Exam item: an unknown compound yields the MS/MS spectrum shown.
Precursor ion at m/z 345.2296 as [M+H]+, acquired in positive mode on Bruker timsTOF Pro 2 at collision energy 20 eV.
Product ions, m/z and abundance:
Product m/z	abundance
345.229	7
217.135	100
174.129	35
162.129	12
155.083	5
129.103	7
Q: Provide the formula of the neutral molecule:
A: C19H28N4O2
Q: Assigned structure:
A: Cc1ccc(CNC(=O)NCC(=O)N2CCCC2)c(N2CCCC2)c1
